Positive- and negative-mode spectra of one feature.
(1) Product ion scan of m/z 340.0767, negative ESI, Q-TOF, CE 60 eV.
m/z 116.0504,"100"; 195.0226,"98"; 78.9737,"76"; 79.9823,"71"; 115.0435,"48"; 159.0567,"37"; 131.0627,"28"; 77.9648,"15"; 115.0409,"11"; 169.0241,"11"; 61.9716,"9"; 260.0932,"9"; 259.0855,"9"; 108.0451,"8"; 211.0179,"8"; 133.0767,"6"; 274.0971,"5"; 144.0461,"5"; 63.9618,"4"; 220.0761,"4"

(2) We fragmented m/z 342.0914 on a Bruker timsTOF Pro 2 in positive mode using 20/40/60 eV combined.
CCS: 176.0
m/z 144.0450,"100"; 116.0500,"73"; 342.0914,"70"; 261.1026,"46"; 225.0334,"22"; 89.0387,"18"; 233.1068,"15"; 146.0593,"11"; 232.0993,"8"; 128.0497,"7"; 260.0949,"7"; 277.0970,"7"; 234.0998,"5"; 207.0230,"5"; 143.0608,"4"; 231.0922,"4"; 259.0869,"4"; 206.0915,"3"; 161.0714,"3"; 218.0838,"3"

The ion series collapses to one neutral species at 341.0840 from 340.0767 as [M-H]-; 341.0841 from 342.0914 as [M+H]+.
FORMULA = C17H15N3O3S
FRAGMENTS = from the [M-H]- precursor, 195.0226 C8H7N2O2S-, 116.0504 C8H6N-, 115.0435 C8H5N-, 79.9823 H2NO2S-, 78.9737 HNO2S-
SMILES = NS(=O)(=O)c1ccc2c(c1)N(C(=O)c1cc3ccccn3c1)CC2
